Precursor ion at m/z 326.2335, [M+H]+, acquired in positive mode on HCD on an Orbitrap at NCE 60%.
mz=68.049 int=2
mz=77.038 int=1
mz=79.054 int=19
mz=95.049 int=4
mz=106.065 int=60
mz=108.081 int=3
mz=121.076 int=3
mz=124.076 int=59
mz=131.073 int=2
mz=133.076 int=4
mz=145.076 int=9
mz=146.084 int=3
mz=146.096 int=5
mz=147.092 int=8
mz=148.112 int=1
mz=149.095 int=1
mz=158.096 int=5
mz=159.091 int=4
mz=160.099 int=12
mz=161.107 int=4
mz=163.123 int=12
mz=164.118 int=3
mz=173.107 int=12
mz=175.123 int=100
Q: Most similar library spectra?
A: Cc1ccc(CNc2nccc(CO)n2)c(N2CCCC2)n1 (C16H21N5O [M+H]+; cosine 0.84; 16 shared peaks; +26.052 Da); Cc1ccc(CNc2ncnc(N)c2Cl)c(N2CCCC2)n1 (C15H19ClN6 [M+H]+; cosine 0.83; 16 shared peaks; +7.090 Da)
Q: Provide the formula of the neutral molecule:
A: C19H27N5
Q: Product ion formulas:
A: 175.123 C11H15N2+; 173.107 C11H13N2+; 163.123 C10H15N2+; 160.099 C10H12N2+; 158.096 C11H12N+; 147.092 C9H11N2+; 145.076 C9H9N2+; 106.065 C7H8N+
Q: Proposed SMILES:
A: c1(N2CCCC2)nc(C)ccc1CNc1nccc(C(C)(C)C)n1
